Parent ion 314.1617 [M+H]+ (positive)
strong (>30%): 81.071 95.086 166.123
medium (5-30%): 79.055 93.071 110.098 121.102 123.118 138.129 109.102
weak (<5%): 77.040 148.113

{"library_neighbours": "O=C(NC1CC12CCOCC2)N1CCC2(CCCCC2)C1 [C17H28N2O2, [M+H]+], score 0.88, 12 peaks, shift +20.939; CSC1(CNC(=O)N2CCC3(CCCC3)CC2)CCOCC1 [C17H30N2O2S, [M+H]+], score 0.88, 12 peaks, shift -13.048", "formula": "C16H19N5O2", "fragments": "166.123 C10H16NO+, 95.086 C7H11+, 93.071 C7H9+, 81.071 C6H9+, 79.055 C6H7+", "smiles": "O=C(c1nc(-c2cnccn2)no1)N1CCC(C2CCC2)CC1", "instrument": "Bruker timsTOF Pro 2", "collision_energy": "40 eV", "ccs": "180.5"}
